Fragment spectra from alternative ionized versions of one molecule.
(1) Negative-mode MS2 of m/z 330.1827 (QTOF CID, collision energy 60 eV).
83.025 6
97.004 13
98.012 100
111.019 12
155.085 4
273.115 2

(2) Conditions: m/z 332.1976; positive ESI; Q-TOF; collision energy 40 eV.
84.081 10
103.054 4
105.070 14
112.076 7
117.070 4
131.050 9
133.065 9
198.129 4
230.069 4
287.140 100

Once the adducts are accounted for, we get 331.1900 from 330.1827 as [M-H]-, 331.1903 from 332.1976 as [M+H]+.
Determine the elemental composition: C18H25N3O3. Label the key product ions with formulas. from the [M+H]+ precursor, 287.140 C16H19N2O3+; 133.065 C9H9O+; 131.050 C9H7O+; 105.070 C8H9+; 84.081 C5H10N+. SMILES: c1(C(=O)N(C)C)cccc(CCN2C(=O)NC(C(C)(C)C)C2=O)c1.
